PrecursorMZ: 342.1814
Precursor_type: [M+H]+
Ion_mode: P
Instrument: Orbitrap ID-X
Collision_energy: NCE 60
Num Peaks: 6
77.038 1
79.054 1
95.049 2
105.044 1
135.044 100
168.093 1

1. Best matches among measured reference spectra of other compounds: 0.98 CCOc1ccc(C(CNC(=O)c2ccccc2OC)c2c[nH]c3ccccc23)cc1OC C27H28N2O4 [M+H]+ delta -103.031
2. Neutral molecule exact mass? 341.1739
3. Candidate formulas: C10H25FN7O3P (+0.2 ppm), C19H23N3O3 (+0.5 ppm), C14H24ClN7O (+3.0 ppm), C9H24FN9O2S (-4.8 ppm); 21 CHNOPSFCl formulas within 5 ppm
4. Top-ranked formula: C19H23N3O3
5. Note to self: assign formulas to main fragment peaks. 135.044 C8H7O2+
6. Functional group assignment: amide; methoxy; benzene ring; piperidine; pyrimidine
7. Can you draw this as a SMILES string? COc1ccccc1C(=O)N1CCCC(COc2ncc(C)cn2)C1
